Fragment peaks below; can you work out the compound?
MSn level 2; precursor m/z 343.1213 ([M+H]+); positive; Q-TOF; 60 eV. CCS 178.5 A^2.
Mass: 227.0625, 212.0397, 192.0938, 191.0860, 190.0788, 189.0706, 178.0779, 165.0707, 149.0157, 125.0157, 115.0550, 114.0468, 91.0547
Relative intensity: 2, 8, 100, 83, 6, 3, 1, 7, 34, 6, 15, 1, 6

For [M+H]+ the neutral molecule weighs 343.1213 - 1.0073 = 342.1140.
Taking C19H19ClN2O2 from the 75 candidates at 10 ppm (+1.5 ppm error, RDBE 11).
The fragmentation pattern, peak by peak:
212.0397 C14H9Cl+, loss of C5H11N2O2
192.0938 C15H12+, loss of C4H8ClN2O2
191.0860 C15H11+, loss of C4H9ClN2O2
190.0788 C15H10+, loss of C4H10ClN2O2
189.0706 C15H9+, loss of C4H11ClN2O2
149.0157 C9H6Cl+, loss of C10H14N2O2
125.0157 C7H6Cl+, loss of C12H14N2O2; chlorobenzyl
115.0550 C9H7+, loss of C10H13ClN2O2
91.0547 C7H7+, loss of C12H13ClN2O2; benzyl/tropylium
Fragment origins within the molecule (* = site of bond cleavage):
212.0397 *c1cc(Cl)ccc1CC(*)c1ccccc1
91.0547 *C(*)c1ccccc1
Candidate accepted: c1c(Cl)ccc2c1CN(C(=O)CNC(C)=O)C(c1ccccc1)C2, C19H19ClN2O2.
Stereo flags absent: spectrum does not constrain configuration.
